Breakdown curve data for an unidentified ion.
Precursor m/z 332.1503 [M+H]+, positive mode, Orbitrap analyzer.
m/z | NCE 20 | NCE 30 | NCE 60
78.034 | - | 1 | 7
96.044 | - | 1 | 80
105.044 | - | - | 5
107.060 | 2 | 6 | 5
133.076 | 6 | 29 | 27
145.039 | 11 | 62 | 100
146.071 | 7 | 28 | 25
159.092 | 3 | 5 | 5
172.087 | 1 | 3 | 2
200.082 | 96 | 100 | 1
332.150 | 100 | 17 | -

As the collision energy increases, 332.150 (C19H18N5O+) gives way to 145.039 (C8H5N2O+) as the dominant ion.
{"formula": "C19H17N5O", "smiles": "Cc1nc2ccccc2n1C1CN(c2cc(=O)n3ccccc3n2)C1"}
